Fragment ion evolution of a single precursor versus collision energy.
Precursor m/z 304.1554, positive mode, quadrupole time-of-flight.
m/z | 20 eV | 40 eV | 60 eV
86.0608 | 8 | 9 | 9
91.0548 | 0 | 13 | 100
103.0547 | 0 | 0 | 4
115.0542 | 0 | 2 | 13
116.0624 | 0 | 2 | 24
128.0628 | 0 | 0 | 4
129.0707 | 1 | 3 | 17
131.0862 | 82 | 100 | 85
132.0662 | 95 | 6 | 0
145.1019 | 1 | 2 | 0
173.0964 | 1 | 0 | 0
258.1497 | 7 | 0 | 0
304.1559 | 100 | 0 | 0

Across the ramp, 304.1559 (C17H22NO4+) is the base peak at the low end and 91.0548 (C7H7+) at the high end.
Adduct: [M+H]+
Fragments: 132.0662 C5H10NO3+; 131.0862 C10H11+; 129.0707 C10H9+; 116.0624 C9H8+; 115.0542 C9H7+; 91.0548 C7H7+
Formula: C17H21NO4
Smiles: OC(=O)C1CN(C(=O)CC2CCCc3ccccc32)CCO1
